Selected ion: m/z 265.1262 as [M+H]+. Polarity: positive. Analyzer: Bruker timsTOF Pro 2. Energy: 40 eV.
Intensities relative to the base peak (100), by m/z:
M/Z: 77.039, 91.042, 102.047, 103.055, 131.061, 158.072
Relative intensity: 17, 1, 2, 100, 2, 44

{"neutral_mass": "264.1187", "fragments": "158.072 C9H8N3+, 77.039 C6H5+", "formula": "C13H14F2N4", "smiles": "FC(F)C1CCN1Cc1cnn(-c2ccccc2)n1", "name": "4-{[2-(difluoromethyl)azetidin-1-yl]methyl}-2-phenyl-2H-1,2,3-triazole"}
